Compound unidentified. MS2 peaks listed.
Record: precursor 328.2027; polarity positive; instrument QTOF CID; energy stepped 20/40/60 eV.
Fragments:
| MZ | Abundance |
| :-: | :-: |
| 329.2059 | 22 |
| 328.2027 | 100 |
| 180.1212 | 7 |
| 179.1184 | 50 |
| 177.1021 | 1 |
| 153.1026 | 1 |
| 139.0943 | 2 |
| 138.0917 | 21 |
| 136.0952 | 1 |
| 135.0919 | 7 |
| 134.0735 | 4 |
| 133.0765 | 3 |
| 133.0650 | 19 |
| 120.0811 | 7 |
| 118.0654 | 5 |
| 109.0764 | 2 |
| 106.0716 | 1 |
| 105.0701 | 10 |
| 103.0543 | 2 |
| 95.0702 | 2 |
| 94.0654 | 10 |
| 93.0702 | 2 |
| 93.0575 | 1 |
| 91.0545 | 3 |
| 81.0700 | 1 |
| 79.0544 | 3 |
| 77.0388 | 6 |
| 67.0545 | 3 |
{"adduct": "[M+H]+", "formula": "C19H25N3O2", "smiles": "Cc1cccc(C)c1C(=O)NC1CCc2c(nc(C)n2CCO)C1", "name": "N-[1-(2-hydroxyethyl)-2-methyl-4,5,6,7-tetrahydro-1H-1,3-benzodiazol-5-yl]-2,6-dimethylbenzamide"}
